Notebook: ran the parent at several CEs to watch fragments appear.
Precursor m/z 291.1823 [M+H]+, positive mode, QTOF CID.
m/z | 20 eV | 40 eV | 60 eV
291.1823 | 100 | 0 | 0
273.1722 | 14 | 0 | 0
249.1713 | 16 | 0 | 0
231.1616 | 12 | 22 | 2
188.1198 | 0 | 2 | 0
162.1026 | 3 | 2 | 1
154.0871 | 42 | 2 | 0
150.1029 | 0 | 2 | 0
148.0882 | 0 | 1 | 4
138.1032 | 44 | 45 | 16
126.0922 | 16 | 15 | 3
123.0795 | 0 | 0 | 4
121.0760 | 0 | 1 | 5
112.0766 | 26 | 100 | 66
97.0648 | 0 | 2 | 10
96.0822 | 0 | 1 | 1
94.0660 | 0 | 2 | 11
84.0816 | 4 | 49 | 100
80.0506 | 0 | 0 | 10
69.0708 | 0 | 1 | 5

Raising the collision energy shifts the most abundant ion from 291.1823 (C15H23N4O2+) to 84.0816 (C5H10N+).
1. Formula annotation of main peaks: 273.1722 C15H21N4O+; 249.1713 C13H21N4O+; 231.1616 C13H19N4+; 154.0871 C8H12NO2+; 138.1032 C7H12N3+; 126.0922 C7H12NO+; 112.0766 C6H10NO+; 94.0660 C6H8N+
2. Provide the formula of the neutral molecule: C15H22N4O2
3. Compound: 1-acetyl-N-(5-cyclopropyl-1-methyl-1H-pyrazol-3-yl)piperidine-3-carboxamide
4. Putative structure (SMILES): CC(=O)N1CCCC(C(=O)Nc2cc(C3CC3)n(C)n2)C1
